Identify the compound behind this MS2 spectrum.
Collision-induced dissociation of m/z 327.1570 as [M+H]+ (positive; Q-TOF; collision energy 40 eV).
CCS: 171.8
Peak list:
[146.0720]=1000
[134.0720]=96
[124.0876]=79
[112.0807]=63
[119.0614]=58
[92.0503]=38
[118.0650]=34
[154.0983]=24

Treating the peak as [M+H]+ leaves a neutral of 327.1570 - 1.0073 = 326.1497 Da.
47 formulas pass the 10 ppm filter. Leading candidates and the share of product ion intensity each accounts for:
C13H19FN6O3 -1.7 ppm, 95%
C16H18N6O2 +1.8 ppm, 95%
C14H23N4O3P -3.2 ppm, 95%
C15H23ClN4O2 -3.8 ppm, 95%
C15H22N2O6 +5.9 ppm, 95%
Both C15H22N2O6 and C16H18N6O2 rationalize the MS/MS pattern to the same extent, and the correct formula is C16H18N6O2 (+1.8 ppm, RDBE 11).
Taking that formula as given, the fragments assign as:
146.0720 C8H8N3+, loss of C8H11N3O2
134.0720 C7H8N3+, loss of C9H11N3O2
124.0876 C6H10N3+, loss of C10H9N3O2
92.0503 C6H6N+, loss of C10H13N5O2
Bond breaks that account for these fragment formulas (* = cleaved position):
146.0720 *Cn1ncc2cc(C)cnc21
134.0720 *n1ncc2cc(C)cnc21
Formula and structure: C16H18N6O2; CCN1CC(c2noc(Cn3ncc4cc(C)cnc43)n2)CC1=O
